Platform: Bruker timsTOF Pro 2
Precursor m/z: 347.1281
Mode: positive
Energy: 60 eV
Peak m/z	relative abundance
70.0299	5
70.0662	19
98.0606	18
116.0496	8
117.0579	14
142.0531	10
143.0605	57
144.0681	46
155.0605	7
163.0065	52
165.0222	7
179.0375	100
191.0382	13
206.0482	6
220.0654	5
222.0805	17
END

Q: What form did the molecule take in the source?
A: [M+H]+
Q: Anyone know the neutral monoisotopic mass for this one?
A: 346.1197
Q: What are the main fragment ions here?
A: 179.0375 C9H8ClN2+; 163.0065 C8H4ClN2+; 143.0605 C9H7N2+
Q: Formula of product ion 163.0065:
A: C8H4ClN2+
Q: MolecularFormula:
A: C17H19ClN4O2
Q: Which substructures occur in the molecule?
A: amide, lactam, aniline nitrogen, nitrile, benzene ring, piperazine, aryl chloride
Q: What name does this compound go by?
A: 3-chloro-4-[4-(6-oxopiperidine-3-carbonyl)piperazin-1-yl]benzonitrile
Q: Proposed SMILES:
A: N#Cc1ccc(N2CCN(C(=O)C3CCC(=O)NC3)CC2)c(Cl)c1
